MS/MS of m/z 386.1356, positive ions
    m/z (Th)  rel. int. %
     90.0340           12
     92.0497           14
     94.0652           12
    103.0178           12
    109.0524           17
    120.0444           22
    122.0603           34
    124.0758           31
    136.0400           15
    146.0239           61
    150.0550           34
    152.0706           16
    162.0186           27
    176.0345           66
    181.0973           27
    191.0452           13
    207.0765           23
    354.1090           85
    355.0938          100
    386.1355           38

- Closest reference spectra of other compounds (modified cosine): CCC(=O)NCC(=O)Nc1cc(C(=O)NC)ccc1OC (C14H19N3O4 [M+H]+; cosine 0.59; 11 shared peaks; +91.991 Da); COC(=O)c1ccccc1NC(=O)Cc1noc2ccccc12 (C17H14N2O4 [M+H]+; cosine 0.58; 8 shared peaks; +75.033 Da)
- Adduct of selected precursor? [M+H]+
- Chemical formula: C19H19N3O6
- Fragment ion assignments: 355.0938 C18H15N2O6+, 354.1090 C18H16N3O5+, 181.0973 C9H13N2O2+, 176.0345 C9H6NO3+, 150.0550 C8H8NO2+, 146.0239 C8H4NO2+, 124.0758 C7H10NO+, 122.0603 C7H8NO+
- rdbe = 12
- SMILES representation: CNC(=O)c1ccc(OC)c(NC(=O)C(=O)Nc2ccc(C(=O)OC)cc2)c1
- MS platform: Bruker timsTOF Pro 2
- Which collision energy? stepped 20/40/60 eV
- CCS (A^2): 206.5
